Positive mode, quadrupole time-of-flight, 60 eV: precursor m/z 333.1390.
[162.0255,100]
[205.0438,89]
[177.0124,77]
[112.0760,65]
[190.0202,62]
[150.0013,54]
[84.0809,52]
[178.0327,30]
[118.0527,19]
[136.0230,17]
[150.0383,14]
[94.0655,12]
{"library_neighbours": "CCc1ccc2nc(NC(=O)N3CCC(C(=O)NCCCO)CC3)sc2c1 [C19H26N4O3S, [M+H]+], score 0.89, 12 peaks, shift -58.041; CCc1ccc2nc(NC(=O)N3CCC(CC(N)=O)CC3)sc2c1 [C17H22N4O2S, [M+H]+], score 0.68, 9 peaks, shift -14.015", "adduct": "[M+H]+", "formula": "C16H20N4O2S", "fragments": "205.0438 C10H9N2OS+; 190.0202 C9H6N2OS+; 177.0124 C8H5N2OS+; 162.0255 C8H6N2S+; 112.0760 C6H10NO+", "diagnostic_ions": "84.0809 = tetrahydropyridinium (piperidine type)", "rdbe": "9", "smiles": "CCc1ccc2nc(NC(=O)N3CCC(C(N)=O)CC3)sc2c1"}
